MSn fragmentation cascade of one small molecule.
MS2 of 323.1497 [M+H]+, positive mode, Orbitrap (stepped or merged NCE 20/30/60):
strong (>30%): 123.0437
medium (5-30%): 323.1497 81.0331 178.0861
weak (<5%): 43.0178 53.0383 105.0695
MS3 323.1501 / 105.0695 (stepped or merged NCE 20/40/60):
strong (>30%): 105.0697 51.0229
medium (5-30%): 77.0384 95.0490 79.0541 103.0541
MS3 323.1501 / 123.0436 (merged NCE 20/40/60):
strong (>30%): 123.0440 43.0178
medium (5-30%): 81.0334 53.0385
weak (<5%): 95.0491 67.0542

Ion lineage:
C18H19N4O2+, minus C11H12N4 gives C7H7O2+
{"formula": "C18H18N4O2", "smiles": "Cc1cc(C(=O)N2CC(n3cc(-c4ccccc4)nn3)C2)c(C)o1"}
